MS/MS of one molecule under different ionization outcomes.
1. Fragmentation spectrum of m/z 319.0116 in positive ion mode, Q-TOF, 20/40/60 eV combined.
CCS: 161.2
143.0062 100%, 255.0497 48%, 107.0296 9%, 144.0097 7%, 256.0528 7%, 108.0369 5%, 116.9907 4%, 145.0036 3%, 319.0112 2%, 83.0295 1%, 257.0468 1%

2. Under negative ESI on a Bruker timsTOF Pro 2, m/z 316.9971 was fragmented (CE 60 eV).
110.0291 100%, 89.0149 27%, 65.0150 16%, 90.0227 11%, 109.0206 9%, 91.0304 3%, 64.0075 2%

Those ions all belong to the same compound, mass 318.0043 from 319.0116 as [M+H]+, 318.0044 from 316.9971 as [M-H]-.
Formula: C12H9ClF2N2O2S
Fragments: from the [M-H]- precursor, 109.0206 C5H2FN2-, 90.0227 C5H2N2-, 89.0149 C5HN2-
Smiles: c1cc(NS(=O)(=O)Cc2ccc(F)c(Cl)c2)c(F)cn1
